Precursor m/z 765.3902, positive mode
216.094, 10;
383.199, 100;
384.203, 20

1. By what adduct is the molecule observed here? [2M+H]+
2. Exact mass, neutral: 382.1917
3. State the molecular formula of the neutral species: C20H23FN6O
4. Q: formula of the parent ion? C40H47F2N12O2+
5. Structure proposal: CC(C)CCn1cc(C(=O)N2CCc3c(ncn3-c3ccc(F)cc3)C2)nn1
6. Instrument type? Bruker timsTOF Pro 2
7. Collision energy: 40 eV
8. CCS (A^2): 271.1
